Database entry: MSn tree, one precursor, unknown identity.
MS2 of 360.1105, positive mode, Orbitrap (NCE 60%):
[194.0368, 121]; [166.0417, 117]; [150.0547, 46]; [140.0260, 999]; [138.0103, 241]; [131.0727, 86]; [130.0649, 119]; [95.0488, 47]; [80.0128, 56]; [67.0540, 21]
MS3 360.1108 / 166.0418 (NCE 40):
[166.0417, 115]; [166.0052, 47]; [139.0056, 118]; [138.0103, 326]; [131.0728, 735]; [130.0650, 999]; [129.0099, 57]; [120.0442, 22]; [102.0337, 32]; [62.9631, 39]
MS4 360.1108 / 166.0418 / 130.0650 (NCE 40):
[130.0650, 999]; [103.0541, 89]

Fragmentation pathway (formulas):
C18H19ClN3O3+, minus C9H10N2O3 gives C9H9ClN+, minus ClH gives C9H8N+
- Precursor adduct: [M+H]+
- Formula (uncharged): C18H18ClN3O3
- What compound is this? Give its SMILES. Clc1ccccc1N1CCC(NC(=O)c2onc3c2CCCC3)C1=O
- Known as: N-[1-(2-chlorophenyl)-2-oxopyrrolidin-3-yl]-4,5,6,7-tetrahydro-2,1-benzoxazole-3-carboxamide
